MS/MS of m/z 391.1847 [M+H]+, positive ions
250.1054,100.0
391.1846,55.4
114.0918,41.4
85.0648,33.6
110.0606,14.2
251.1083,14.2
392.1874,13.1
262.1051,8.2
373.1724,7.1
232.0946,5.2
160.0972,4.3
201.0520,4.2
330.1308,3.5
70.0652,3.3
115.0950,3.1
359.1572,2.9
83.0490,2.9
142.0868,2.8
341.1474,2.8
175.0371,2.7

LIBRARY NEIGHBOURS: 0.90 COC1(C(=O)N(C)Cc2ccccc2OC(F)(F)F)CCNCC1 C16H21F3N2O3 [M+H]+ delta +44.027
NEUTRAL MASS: 390.1766
FORMULA: C18H25F3N2O4
NAME: N-{2-hydroxy-3-[4-(trifluoromethyl)phenoxy]propyl}-4-methoxy-N-methylpiperidine-4-carboxamide
SMILES: COC1(C(=O)N(C)CC(O)COc2ccc(C(F)(F)F)cc2)CCNCC1
INSTRUMENT: Bruker timsTOF Pro 2
COLLISION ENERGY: stepped 20/40/60 eV
CCS: 194.2
